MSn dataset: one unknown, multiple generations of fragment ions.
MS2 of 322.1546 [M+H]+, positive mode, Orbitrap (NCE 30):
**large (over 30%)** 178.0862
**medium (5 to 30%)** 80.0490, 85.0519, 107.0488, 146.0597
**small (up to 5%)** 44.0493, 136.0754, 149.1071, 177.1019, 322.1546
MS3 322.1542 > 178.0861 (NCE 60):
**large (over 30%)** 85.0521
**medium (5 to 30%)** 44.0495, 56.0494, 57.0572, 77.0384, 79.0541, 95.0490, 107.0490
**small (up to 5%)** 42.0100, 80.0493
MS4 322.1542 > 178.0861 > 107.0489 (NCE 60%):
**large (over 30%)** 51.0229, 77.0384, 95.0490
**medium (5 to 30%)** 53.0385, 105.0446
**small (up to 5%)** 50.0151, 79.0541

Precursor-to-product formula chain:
C19H20N3O2+ -(C9H8N2)-> C10H12NO2+ -(C3H5NO)-> C7H7O+
- What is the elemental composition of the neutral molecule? C19H19N3O2
- Top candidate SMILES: O=C(COc1ccccc1)NCCn1cc(-c2ccccc2)cn1
